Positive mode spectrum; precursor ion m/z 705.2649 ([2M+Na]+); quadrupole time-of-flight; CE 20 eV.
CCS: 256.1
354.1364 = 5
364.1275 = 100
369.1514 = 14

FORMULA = C18H19N3O4
FRAGMENTS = 364.1275 C18H19N3NaO4+
